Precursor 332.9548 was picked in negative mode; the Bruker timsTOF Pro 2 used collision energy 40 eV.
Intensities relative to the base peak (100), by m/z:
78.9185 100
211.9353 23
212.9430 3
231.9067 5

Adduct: [M-H]-
Formula: C10H11BrN2O4S
Fragments: 231.9067 C6H3BrNO2S-; 212.9430 C7H4BrNO2-; 211.9353 C7H3BrNO2-; 78.9185 Br-
Diagnostic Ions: 78.9185 = bromide
Smiles: O=C(O)c1cc(Br)cc(NS(=O)(=O)N2CCC2)c1
